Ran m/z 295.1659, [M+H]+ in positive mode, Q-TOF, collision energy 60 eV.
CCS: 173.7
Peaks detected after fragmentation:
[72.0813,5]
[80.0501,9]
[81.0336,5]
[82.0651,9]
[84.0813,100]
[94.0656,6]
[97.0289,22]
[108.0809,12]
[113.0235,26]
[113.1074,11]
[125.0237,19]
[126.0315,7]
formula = C15H22N2O4
groups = lactam, phenol, tertiary amine, piperazine
smiles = c1oc(CN2CC(=O)N(C(C)C)C(C)(C)C2)cc(=O)c1O
